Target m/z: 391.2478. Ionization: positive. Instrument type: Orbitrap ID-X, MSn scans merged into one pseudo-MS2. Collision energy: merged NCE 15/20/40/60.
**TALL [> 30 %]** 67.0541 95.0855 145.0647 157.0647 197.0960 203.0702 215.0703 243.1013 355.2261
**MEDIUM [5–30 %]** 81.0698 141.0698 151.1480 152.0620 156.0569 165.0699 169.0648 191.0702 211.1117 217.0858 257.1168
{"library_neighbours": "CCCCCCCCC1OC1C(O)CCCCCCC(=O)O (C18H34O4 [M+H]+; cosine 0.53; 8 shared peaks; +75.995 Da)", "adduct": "[M+H]+", "neutral_mass": "390.2406", "formula": "C23H34O5", "neutral_losses": "H4O2 (two waters) to 355.2261", "groups": "carboxylic acid, alcohol, benzene ring", "smiles": "CCCCCC(O)CCC1C(O)CC2Cc3c(cccc3OCC(=O)O)CC21", "name": "Treprostinil"}
